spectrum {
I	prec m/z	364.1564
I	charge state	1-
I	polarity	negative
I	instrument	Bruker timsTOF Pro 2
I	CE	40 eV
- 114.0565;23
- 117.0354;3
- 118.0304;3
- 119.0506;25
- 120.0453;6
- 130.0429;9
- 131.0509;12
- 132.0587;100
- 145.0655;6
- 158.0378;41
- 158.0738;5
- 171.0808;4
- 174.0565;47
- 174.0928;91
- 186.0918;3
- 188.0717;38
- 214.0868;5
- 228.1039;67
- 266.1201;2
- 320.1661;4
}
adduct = [M-H]-
neutral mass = 365.1627
formula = C22H23NO4
fragments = 228.1039 C14H14NO2-, 174.0928 C11H12NO-, 132.0587 C9H8O-
groups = carboxylic acid, amide, benzene ring, pyrrolidine
smiles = O=C(O)C1CCN(C(=O)C2CC2c2ccc(OCc3ccccc3)cc2)C1
